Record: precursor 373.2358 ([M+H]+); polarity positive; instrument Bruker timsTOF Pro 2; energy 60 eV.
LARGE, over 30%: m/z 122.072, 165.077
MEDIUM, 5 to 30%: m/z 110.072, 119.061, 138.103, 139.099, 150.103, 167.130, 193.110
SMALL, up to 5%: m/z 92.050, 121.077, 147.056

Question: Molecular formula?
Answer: C19H28N6O2
Question: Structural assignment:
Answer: CC(C)n1nccc1C1OCCC1C(=O)NCc1nnc(C2CCC2)n1C
